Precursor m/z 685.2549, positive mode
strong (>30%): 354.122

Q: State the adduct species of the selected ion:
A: [2M+Na]+
Q: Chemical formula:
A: C20H17N3O2
Q: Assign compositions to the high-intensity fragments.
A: 354.122 C20H17N3NaO2+
Q: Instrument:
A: Bruker timsTOF Pro 2
Q: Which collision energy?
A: 20 eV
Q: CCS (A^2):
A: 248.1
